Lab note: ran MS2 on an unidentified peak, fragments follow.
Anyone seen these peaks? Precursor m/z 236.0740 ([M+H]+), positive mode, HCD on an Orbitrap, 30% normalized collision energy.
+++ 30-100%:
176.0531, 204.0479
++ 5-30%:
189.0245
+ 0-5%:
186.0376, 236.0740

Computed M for [M+H]+: 236.0740 - 1.0073 = 235.0667
Taking C12H13NO2S from the 6 candidates at 5 ppm (+0.1 ppm error, RDBE 7).
Product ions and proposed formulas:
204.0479 C11H10NOS+, loss of methanol (CH4O)
189.0245 C10H7NOS+, loss of C2H7O
176.0531 C10H10NS+, loss of C2H4O2
These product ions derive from COC(=O)c1sccc1-n1c(C)ccc1C, molecular formula C12H13NO2S.
